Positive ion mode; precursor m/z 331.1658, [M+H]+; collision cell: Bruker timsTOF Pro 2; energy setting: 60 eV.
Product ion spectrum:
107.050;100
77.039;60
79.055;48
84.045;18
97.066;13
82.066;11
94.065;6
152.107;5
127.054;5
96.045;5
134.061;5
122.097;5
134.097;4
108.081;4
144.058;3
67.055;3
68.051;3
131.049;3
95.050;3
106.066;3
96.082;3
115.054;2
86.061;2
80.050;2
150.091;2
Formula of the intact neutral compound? C18H22N2O4. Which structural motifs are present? imide; tertiary amine; benzene ring. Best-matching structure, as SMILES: O=C1CCC(N2Cc3ccccc3OC3(CCOCC3)C2)C(=O)N1. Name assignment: 3-{4,5-dihydro-3H-spiro[1,4-benzoxazepine-2,4'-oxan]-4-yl}piperidine-2,6-dione.
